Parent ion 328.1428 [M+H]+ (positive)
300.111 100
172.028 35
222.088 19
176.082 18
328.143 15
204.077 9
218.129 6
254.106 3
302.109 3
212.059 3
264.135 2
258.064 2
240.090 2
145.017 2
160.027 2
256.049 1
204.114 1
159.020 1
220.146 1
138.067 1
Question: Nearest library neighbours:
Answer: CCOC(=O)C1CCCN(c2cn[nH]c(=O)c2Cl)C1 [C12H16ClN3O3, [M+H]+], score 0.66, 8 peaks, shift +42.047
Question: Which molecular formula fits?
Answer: C15H22ClN3O3
Question: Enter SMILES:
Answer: CCOC(=O)C1(C(C)C)CCN(c2cnn(C)c(=O)c2Cl)C1
Question: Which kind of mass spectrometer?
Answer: Bruker timsTOF Pro 2
Question: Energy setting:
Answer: 40 eV
Question: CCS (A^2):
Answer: 174.1
